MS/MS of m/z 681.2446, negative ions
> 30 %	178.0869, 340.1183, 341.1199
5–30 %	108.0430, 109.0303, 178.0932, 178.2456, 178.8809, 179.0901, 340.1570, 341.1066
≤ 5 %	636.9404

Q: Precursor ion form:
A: [2M-H]-
Q: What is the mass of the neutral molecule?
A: 341.1263
Q: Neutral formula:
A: C19H19NO5
Q: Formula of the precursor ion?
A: C38H37N2O10-
Q: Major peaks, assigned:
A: 340.1183 C19H18NO5-; 178.0869 C10H12NO2-; 109.0303 C6H5O2-
Q: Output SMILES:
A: Cc1cccc(C(CC(=O)O)NC(=O)C2COc3ccccc3O2)c1
Q: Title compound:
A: 3-[(2,3-dihydro-1,4-benzodioxin-2-yl)formamido]-3-(3-methylphenyl)propanoic acid
Q: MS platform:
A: Bruker timsTOF Pro 2
Q: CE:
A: 40 eV
Q: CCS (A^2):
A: 260.6
